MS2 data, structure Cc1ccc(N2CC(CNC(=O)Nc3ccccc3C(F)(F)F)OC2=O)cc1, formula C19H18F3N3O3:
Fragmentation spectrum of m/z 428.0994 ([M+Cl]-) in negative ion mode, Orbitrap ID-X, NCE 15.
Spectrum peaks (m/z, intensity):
High [> 30 %]: 160.038, 348.133, 392.123
Mid [5–30 %]: 187.087, 428.100
Low [≤ 5 %]: 392.064
